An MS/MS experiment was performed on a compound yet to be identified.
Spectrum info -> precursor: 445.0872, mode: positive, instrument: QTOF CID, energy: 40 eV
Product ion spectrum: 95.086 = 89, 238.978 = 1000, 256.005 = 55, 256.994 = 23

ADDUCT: [M+H]+
FRAGMENTS: 256.005 C10H8Cl2N3O+; 95.086 C7H11+
FORMULA: C18H22Cl2N4O3S
SMILES: CS(=O)(=O)NC1(CNC(=O)c2ccn(-c3ccc(Cl)c(Cl)c3)n2)CCCCC1
